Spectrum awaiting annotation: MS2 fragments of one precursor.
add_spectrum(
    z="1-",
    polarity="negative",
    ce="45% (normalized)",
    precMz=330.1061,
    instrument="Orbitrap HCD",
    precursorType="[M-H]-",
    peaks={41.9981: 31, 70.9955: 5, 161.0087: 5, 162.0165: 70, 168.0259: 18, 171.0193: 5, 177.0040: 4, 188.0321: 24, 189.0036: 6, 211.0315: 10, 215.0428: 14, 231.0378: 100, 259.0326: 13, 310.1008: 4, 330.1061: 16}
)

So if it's [M-H]-, the molecule itself is 330.1061 + 1.0073 = 331.1134 Da.
How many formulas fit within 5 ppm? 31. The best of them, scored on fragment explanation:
C12H21N5O2S2 -0.9 ppm, 97%
C11H17N5O7 +1.7 ppm, 96%
C14H16F3N3O3 -3.0 ppm, 98%
C9H22N3O8P -3.2 ppm, 91%
Explained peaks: C14H16F3N3O3 ties C12H21N5O2S2. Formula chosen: C14H16F3N3O3 (-3.0 ppm, RDBE 7).
Peak-by-peak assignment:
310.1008 C14H14F2N3O3-, loss of hydrogen fluoride (FH)
171.0193 C9H3N2O2-, loss of C5H12F3NO
41.9981 CNO-, loss of C13H15F3N2O2; cyanate
The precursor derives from 6-oxo-N-[(2S)-1-oxo-1-(pyrrolidin-1-yl)propan-2-yl]-5-(trifluoromethyl)-1,6-dihydropyridine-3-carboxamide (C14H16F3N3O3), SMILES CC(NC(=O)c1c[nH]c(=O)c(C(F)(F)F)c1)C(=O)N1CCCC1.
